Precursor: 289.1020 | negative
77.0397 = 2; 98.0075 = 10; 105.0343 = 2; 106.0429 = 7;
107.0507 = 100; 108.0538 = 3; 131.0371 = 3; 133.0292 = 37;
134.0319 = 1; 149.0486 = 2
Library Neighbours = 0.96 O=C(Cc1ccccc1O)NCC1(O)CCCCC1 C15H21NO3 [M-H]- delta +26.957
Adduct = [M-H]-
Candidate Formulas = C15H18N2O2S (+1.3 ppm), C8H21ClFN4O2P (+6.2 ppm), C13H17F3N2S (+9.7 ppm), C9H18ClF3N4O (-9.8 ppm); 38 CHNOPSFCl formulas within 10 ppm
Formula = C15H18N2O2S
Fragments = 133.0292 C8H5O2-, 107.0507 C7H7O-, 98.0075 C4H4NS-
Groups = amide, phenol, benzene ring, thiazole
Smiles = CCC(NC(=O)Cc1ccccc1O)c1ncc(C)s1
Name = 2-(2-hydroxyphenyl)-N-[1-(5-methyl-1,3-thiazol-2-yl)propyl]acetamide
Instrument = Bruker timsTOF Pro 2
Collision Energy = 40 eV
Ccs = 167.9
